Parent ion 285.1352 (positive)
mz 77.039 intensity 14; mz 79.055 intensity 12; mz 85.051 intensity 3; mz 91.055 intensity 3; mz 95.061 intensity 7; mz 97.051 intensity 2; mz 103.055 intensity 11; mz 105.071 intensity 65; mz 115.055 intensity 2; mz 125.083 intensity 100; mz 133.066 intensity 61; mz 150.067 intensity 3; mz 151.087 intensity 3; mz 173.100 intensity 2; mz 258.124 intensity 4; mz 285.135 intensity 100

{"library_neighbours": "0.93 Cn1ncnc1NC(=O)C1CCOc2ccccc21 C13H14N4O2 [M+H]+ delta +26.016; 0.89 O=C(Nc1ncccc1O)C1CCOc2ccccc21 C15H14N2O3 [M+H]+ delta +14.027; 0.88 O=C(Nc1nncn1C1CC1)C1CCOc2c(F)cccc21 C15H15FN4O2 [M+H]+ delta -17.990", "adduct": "[M+H]+", "formula": "C15H16N4O2", "rdbe": "10", "smiles": "O=C(Nc1nncn1C1CC1)C1CCOc2ccccc21", "instrument": "Bruker timsTOF Pro 2", "collision_energy": "20/40/60 eV combined", "ccs": "160.8"}
